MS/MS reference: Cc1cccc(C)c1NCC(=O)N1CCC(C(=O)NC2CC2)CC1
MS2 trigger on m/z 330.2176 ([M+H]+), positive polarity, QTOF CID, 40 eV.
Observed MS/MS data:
mass: [84.0820, 105.0707, 112.0765, 121.0894, 134.0971, 169.1342]
rel: [5, 9, 26, 2, 100, 10]
ann: ["C5H10N+", "C8H9+", "C6H10NO+", "C8H11N+", "C9H12N+", "C9H17N2O+"]
CCS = 177.3
